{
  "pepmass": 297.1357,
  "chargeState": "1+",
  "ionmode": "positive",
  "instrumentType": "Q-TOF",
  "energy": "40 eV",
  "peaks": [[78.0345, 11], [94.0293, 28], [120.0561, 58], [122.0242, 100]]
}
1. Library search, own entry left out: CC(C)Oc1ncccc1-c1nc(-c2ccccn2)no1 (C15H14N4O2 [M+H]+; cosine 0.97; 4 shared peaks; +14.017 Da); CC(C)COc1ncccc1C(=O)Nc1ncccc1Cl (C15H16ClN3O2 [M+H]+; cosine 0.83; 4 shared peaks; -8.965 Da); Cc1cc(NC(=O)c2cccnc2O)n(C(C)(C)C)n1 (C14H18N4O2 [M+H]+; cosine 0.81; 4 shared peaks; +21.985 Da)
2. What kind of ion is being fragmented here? [M+H]+
3. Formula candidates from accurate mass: C16H16N4O2 (+3.7 ppm), C8H17F5N4O2 (+4.2 ppm), C13H20N4O2S (-7.7 ppm), C9H13FN10O (+8.9 ppm); 30 CHNOPSFCl formulas within 10 ppm
4. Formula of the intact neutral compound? C16H16N4O2
5. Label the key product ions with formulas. 120.0561 C6H6N3+, 94.0293 C5H4NO+, 78.0345 C5H4N+
6. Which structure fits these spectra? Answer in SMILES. CC(C)COc1ncccc1-c1nc(-c2ccccn2)no1
7. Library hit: 2-(2-methylpropoxy)-3-[3-(pyridin-2-yl)-1,2,4-oxadiazol-5-yl]pyridine
